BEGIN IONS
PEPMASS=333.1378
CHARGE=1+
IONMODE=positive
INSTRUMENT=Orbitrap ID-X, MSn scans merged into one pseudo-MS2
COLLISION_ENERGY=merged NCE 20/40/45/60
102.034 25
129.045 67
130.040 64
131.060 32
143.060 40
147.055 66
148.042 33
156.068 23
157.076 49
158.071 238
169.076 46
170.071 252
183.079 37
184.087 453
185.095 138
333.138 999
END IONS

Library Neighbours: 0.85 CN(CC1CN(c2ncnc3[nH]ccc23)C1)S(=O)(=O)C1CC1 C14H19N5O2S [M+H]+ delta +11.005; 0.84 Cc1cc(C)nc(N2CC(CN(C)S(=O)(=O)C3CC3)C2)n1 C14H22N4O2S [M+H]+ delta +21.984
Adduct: [M+H]+
Formula: C16H20N4O2S
Groups: sulfonamide; benzene ring
Smiles: CN(CC1CN(c2cnc3ccccc3n2)C1)S(=O)(=O)C1CC1
Name: N-methyl-N-{[1-(quinoxalin-2-yl)azetidin-3-yl]methyl}cyclopropanesulfonamide
